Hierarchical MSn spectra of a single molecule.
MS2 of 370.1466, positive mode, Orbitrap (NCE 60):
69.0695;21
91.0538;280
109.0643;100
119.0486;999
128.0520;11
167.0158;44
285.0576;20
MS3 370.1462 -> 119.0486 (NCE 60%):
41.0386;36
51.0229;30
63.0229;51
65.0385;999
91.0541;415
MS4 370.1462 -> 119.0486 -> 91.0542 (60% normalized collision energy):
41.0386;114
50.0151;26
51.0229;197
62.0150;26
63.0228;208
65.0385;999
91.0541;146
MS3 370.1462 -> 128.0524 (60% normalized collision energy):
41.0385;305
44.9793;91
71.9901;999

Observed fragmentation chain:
C21H24NO3S+ -(C13H17NO2S)-> C8H7O+ -(CO)-> C7H7+
C21H24NO3S+ -(C15H14O3)-> C6H10NS+
1. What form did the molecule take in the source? [M+H]+
2. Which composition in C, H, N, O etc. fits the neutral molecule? C21H23NO3S
3. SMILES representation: COc1ccc(C(=S)N2CCCCC2)cc1OC(=O)c1cccc(C)c1
